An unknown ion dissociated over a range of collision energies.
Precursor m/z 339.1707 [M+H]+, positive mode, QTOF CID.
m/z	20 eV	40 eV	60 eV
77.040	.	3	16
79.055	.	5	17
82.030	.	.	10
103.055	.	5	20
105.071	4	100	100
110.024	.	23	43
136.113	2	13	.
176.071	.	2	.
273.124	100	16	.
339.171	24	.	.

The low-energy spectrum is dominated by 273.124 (C15H17N2O3+), the high-energy spectrum by 105.071 (C8H9+).
{"fragments": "273.124 C15H17N2O3+, 136.113 C9H14N+, 110.024 C5H4NO2+, 105.071 C8H9+, 103.055 C8H7+, 82.030 C4H4NO+, 79.055 C6H7+, 77.040 C6H5+", "formula": "C20H22N2O3", "smiles": "CN(CCc1ccccc1)C(=O)CN1C(=O)C2C3C=CC(C3)C2C1=O"}
